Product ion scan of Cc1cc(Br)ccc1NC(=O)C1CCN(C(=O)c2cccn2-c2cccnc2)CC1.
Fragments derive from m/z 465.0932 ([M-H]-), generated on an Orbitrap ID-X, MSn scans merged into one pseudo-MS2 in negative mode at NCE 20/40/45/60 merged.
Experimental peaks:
Dominant (30-100%): m/z 78.918 [Br-] 93.045 [C5H5N2-] 66.035 [C4H4N-] 186.066 [C10H8N3O-] 143.061 [C9H7N2-]
Intermediate (5-30%): m/z 187.087 [C11H11N2O-] 183.975 [C7H7BrN-] 465.091 [C23H22BrN4O2-] 159.092 [C10H11N2-] 41.998 [CNO-]
Minor (0-5%): m/z 94.029 [C5H4NO-] 116.050 [C8H6N-]
